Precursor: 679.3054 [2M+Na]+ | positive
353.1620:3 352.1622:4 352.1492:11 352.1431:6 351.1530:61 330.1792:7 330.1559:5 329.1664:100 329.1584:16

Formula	C19H21FN2O2
Precursor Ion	C38H42F2N4NaO4+
Instrument	Bruker timsTOF Pro 2
Collision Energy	20 eV
Ccs	257.9
